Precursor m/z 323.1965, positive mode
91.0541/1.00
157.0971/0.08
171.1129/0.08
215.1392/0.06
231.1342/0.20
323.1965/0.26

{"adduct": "[M+H]+", "neutral_mass": "322.1893", "formula": "C17H26N2O4", "precursor_ion": "C17H27N2O4+", "fragments": "231.1342 C10H19N2O4+; 171.1129 C8H15N2O2+; 91.0541 C7H7+", "smiles": "CCOC(=O)N1CCN(CC(O)COCc2ccccc2)CC1", "instrument": "Orbitrap ID-X", "collision_energy": "NCE 30%"}
